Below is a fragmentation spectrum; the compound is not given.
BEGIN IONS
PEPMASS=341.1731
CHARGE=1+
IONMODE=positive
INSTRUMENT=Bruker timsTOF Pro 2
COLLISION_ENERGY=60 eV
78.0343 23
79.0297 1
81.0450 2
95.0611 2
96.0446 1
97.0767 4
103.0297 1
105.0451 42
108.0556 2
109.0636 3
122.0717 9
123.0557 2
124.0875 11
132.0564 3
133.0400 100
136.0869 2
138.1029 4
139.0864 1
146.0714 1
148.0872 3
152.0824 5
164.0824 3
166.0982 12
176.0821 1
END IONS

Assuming [M+H]+, what neutral mass results? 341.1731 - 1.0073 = 340.1658 Da.
At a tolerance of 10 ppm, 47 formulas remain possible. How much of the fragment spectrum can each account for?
C14H21FN6O3 -0.3 ppm, 100%
C17H20N6O2 +3.1 ppm, 100%
C12H21ClN10 +5.6 ppm, 100%
C16H24N2O6 +7.0 ppm, 100%
C17H20N6O2 or C12H21ClN10? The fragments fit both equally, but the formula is C17H20N6O2 (+3.1 ppm, RDBE 11).
Reading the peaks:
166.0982 C8H12N3O+, loss of C9H9N3O
152.0824 C7H10N3O+, loss of C10H11N3O
133.0400 C7H5N2O+, loss of C10H16N4O
124.0875 C6H10N3+, loss of C11H11N3O2
122.0717 C6H8N3+, loss of C11H13N3O2
105.0451 C6H5N2+, loss of C11H16N4O2
78.0343 C5H4N+, loss of C12H17N5O2
Q: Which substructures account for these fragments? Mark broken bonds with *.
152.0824 *OC(*)c1ccnc(N(C)C)n1
133.0400 *C(=O)c1cc(C#N)cn1C
124.0875 *c1ccnc(N(C)C)n1
122.0717 *c1ccnc(N(C)C)n1
Candidate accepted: CN(C)c1nccc(C2CN(C(=O)c3cc(C#N)cn3C)CCO2)n1, C17H20N6O2.
